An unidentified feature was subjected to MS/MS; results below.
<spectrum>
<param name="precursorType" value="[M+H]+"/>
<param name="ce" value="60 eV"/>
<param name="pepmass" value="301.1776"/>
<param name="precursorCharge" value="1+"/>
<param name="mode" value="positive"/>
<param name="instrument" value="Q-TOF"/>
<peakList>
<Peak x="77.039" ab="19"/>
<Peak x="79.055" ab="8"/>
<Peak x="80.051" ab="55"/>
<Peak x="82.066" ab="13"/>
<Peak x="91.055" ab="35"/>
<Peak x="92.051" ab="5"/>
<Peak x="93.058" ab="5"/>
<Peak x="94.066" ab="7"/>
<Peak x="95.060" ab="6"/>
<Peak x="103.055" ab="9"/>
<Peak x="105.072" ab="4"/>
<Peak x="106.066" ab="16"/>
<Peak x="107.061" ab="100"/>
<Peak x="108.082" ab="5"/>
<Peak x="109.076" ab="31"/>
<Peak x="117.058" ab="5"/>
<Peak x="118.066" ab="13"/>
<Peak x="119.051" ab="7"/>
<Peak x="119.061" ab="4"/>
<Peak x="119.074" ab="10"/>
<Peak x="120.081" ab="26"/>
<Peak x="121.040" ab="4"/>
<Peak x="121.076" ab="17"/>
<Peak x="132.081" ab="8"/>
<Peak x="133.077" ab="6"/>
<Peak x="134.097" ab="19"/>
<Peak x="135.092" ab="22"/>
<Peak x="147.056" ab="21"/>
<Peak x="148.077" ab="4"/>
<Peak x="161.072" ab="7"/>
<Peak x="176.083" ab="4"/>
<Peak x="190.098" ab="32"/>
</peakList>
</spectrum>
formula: C15H20N6O
smiles: Cc1cnc(CN2CCCC(c3cc(C(N)=O)[nH]n3)C2)cn1
